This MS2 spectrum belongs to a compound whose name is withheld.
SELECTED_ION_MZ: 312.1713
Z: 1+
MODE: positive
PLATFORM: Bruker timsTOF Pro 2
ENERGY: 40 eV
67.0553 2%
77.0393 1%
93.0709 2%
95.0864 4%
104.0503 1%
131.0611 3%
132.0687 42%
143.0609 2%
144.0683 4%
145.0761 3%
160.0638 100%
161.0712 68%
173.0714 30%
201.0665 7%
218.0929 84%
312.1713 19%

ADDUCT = [M+H]+
FORMULA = C18H21N3O2
SMILES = O=C(COc1cccc(-n2ccnc2)c1)NC(C1CC1)C1CC1
NAME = N-(dicyclopropylmethyl)-2-[3-(1H-imidazol-1-yl)phenoxy]acetamide
